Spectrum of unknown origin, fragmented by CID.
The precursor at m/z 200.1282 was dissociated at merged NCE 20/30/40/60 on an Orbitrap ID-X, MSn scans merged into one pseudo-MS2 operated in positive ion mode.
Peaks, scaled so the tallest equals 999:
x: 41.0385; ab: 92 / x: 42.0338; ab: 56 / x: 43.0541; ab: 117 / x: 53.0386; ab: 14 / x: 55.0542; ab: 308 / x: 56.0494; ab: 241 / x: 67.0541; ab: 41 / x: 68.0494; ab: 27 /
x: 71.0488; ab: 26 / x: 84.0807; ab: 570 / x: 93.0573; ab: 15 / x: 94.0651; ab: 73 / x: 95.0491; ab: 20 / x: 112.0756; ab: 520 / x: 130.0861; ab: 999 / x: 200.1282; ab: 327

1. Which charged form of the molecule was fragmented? [M+H]+
2. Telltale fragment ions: 84.0807 = tetrahydropyridinium (piperidine type)
3. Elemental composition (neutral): C10H17NO3
4. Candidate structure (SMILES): CC(C)C(=O)N1CCC(C(=O)O)CC1
